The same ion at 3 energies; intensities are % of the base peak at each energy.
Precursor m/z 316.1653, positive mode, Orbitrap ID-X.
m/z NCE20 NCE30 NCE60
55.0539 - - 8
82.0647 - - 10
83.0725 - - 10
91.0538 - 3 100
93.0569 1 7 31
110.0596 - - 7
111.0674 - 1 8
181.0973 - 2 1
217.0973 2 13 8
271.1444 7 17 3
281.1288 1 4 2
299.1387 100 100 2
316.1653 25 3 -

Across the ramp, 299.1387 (C17H19N2O3+) is the base peak at the low end and 91.0538 (C7H7+) at the high end.
What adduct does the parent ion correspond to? [M+H]+. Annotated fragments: 299.1387 C17H19N2O3+; 271.1444 C16H19N2O2+; 217.0973 C12H13N2O2+; 93.0569 C6H7N+; 91.0538 C7H7+; 82.0647 C5H8N+. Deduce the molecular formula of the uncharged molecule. C17H21N3O3. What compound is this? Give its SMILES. NC(=O)C1CCN(C2CC(=O)N(Cc3ccccc3)C2=O)CC1.
